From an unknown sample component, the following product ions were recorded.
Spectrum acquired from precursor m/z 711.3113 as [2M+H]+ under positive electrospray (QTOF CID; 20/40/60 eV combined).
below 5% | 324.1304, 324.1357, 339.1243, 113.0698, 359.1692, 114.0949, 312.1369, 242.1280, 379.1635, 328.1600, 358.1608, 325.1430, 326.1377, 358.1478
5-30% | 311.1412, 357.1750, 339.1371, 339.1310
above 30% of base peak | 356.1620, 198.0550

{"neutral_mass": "355.1532", "precursor_ion": "C38H43N6O8+", "formula": "C19H21N3O4", "rdbe": "11", "groups": "amide, methoxy, benzene ring, pyridine, pyrrolidine", "smiles": "COCC1(C(N)=O)CCCN1C(=O)c1ccc(Oc2ccccc2)nc1"}
